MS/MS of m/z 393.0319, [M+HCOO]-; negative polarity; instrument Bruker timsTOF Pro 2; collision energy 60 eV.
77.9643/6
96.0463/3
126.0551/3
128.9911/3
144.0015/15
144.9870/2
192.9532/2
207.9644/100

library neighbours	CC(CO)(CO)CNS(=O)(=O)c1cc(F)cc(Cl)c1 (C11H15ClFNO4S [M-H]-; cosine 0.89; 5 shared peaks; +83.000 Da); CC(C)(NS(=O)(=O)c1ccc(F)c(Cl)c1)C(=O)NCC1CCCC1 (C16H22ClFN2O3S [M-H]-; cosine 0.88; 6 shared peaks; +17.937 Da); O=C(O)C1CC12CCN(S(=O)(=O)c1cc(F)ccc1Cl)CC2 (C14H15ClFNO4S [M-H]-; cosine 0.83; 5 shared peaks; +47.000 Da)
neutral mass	348.0347
formula	C13H14ClFN2O4S
fragments	207.9644 C6H4ClFNO2S-; 128.9911 C6H3ClF-; 77.9643 NO2S-
smiles	O=C1NCC(O)CC12CN(S(=O)(=O)c1ccc(F)c(Cl)c1)C2
